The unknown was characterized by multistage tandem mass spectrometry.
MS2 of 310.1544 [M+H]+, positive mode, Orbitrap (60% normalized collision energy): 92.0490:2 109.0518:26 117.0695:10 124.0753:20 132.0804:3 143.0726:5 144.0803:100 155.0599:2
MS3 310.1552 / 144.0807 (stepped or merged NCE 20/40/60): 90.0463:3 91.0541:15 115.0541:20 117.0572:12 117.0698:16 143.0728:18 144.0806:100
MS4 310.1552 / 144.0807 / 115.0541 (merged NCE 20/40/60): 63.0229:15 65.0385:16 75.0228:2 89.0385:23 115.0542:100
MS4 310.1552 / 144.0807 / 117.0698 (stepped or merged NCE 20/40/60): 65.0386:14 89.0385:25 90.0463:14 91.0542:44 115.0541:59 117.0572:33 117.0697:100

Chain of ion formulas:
C18H20N3O2+, minus C8H10N2O2 gives C10H10N+, minus CH3N gives C9H7+
C18H20N3O2+, minus C8H10N2O2 gives C10H10N+, minus CHN gives C9H9+
Composition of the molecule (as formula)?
C18H19N3O2
Deduced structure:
C(CNC(=O)Nc1ccccc1OC)c1c[nH]c2ccccc12
Name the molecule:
1-[2-(1H-indol-3-yl)ethyl]-3-(2-methoxyphenyl)urea
